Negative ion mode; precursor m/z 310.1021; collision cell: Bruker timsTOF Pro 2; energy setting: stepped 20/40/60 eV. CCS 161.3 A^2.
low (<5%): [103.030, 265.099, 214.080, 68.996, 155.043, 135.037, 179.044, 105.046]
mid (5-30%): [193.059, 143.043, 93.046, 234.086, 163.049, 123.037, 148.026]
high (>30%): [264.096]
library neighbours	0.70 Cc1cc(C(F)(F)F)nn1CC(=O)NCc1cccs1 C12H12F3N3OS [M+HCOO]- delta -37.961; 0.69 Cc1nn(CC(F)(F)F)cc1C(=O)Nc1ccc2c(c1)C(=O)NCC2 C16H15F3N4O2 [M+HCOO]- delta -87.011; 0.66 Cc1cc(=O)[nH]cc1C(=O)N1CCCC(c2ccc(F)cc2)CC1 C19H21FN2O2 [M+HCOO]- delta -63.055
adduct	[M+HCOO]-
neutral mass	265.1038
candidate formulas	C10H14F3N3O2 (+0.3 ppm), C8H11N9O2 (+1.2 ppm), C15H17ClFN (+2.0 ppm); 16 CHNOPSFCl formulas within 10 ppm
formula	C10H14F3N3O2
fragments	264.096 C10H13F3N3O2-; 234.086 C9H11F3N3O-; 193.059 C7H8F3N2O-; 143.043 C6H5F2N2-; 93.046 C5H5N2-
groups	amide, alcohol, pyrazole, trifluoromethyl
smiles	CCNC(=O)Cn1cc(CCO)c(C(F)(F)F)n1
